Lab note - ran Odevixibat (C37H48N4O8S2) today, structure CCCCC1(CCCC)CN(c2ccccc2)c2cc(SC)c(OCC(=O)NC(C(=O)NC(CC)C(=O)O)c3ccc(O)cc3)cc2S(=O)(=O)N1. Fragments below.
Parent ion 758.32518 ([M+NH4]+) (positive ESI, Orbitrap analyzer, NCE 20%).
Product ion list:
# STRONG
122.05976; 208.09656; 236.09180; 506.21512; 610.24109
